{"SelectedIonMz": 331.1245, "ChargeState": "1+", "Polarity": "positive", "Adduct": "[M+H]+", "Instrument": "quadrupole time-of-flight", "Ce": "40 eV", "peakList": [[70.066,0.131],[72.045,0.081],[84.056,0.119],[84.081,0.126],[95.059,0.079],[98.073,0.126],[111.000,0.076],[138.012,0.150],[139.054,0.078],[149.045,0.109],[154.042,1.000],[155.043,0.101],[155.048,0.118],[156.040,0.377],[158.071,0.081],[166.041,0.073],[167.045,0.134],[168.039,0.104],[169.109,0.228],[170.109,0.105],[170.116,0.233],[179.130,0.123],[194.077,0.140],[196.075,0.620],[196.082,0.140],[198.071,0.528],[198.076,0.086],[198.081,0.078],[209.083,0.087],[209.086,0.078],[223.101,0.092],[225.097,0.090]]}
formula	C15H23ClN2O2S
smiles	CC(C)S(=O)(=O)CCN1CCN(c2ccc(Cl)cc2)CC1
name	1-(4-chlorophenyl)-4-[2-(propane-2-sulfonyl)ethyl]piperazine
